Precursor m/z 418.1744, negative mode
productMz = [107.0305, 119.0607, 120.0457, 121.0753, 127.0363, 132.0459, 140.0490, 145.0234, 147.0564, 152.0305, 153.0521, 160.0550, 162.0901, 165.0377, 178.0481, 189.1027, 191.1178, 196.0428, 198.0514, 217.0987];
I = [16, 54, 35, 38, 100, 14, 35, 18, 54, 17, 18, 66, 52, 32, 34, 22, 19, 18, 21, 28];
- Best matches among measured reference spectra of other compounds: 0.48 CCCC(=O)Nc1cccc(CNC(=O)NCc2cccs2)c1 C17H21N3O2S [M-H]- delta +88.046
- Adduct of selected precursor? [M-H]-
- Identify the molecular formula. C22H24F3N3O2
- What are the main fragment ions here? 217.0987 C12H13N2O2-; 160.0550 C10H7FN-; 147.0564 C8H7N2O-; 140.0490 C10H6N-; 127.0363 C7H5F2-; 121.0753 C7H9N2-; 120.0457 C7H6NO-; 119.0607 C7H7N2-
- Proposed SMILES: CC(C)C(=O)Nc1cccc(CNC(=O)N2CCc3cccc(C(F)(F)F)c3C2)c1
- Instrument: Bruker timsTOF Pro 2
- Collision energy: 60 eV
- Collision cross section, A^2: 196.8
